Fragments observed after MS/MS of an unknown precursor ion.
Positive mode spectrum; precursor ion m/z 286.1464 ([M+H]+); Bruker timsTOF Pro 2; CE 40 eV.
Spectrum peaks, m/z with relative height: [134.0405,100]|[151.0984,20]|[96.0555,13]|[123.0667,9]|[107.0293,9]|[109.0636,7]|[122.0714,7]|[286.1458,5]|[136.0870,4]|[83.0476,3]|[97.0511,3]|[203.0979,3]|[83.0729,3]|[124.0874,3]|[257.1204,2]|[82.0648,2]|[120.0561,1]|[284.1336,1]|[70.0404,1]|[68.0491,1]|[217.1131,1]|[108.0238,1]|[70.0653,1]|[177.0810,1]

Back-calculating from [M+H]+, 286.1464 - 1.0073 yields a neutral mass of 285.1391 Da.
How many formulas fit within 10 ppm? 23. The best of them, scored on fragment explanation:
C15H16FN5 +0.5 ppm, 98%
C12H17F2N5O -3.5 ppm, 97%
C14H21ClFN3 -5.9 ppm, 29%
C10H19N7OS +6.8 ppm, 40%
C15H21F2NS +10.0 ppm, 59%
On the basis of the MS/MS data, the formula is C15H16FN5 (+0.5 ppm; 10 rings and double bonds).
Breaking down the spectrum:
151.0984 C7H11N4+, loss of C8H6FN
134.0405 C8H5FN+, loss of C7H12N4
123.0667 C5H7N4+, loss of C10H10FN
107.0293 C7H4F+, loss of C8H13N5
96.0555 C4H6N3+, loss of C11H11FN2
Cleaved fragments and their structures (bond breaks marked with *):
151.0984 *N1CCCC(c2nnc[nH]2)C1
134.0405 *Cc1cc(C#N)ccc1F
107.0293 *Cc1cc(*)ccc1F
Final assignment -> 4-fluoro-3-{[3-(4H-1,2,4-triazol-3-yl)piperidin-1-yl]methyl}benzonitrile, C15H16FN5, N#Cc1ccc(F)c(CN2CCCC(c3nnc[nH]3)C2)c1
